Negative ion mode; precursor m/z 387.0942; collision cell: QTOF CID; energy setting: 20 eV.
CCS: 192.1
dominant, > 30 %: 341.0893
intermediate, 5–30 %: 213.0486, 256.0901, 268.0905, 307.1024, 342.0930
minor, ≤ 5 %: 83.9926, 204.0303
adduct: [M+HCOO]-
candidate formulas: C14H16F2N4O2S (-0.6 ppm), C12H19FO10 (-0.7 ppm), C13H21Cl2F5 (+5.7 ppm), C13H24Cl2N2O2S (+7.1 ppm); 90 CHNOPSFCl formulas within 10 ppm
formula: C14H16F2N4O2S
fragments: 341.0893 C14H15F2N4O2S-; 307.1024 C14H16FN4OS-; 256.0901 C11H12F2N3O2-; 213.0486 C9H7F2N2O2-
smiles: n1ccsc1C(C)NC(=O)NCc1ccnc(OCC(F)F)c1
name: 1-{[2-(2,2-difluoroethoxy)pyridin-4-yl]methyl}-3-[1-(1,3-thiazol-2-yl)ethyl]urea
